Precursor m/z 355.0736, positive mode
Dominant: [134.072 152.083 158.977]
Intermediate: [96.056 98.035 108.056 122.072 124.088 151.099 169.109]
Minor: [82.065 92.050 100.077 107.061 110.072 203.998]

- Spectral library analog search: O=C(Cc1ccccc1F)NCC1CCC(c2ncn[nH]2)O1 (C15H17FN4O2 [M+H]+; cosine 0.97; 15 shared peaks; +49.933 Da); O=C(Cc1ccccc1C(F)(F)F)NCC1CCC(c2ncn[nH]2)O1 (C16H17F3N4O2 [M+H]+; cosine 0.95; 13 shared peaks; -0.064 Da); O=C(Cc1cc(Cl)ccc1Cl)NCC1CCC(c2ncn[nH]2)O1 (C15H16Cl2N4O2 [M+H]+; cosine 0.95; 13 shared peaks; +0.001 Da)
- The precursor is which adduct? [M+H]+
- Which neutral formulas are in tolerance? C15H16Cl2N4O2 (+3.7 ppm), C16H13F3N2O2S (+3.8 ppm), C11H18ClF3O7 (-8.4 ppm); 139 CHNOPSFCl formulas within 10 ppm
- What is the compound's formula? C15H16Cl2N4O2
- What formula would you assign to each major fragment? 169.109 C7H13N4O+, 158.977 C7H5Cl2+, 152.083 C7H10N3O+, 151.099 C7H11N4+, 134.072 C7H8N3+, 124.088 C6H10N3+, 108.056 C5H6N3+, 98.035 C3H4N3O+
- What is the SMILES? [nH]1ncnc1C1CCC(CNC(=O)Cc2cccc(Cl)c2Cl)O1
- Proper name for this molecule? 2-(2,3-dichlorophenyl)-N-{[(2R,5S)-5-(1H-1,2,4-triazol-5-yl)oxolan-2-yl]methyl}acetamide
- Instrument: Bruker timsTOF Pro 2
- CE: 40 eV
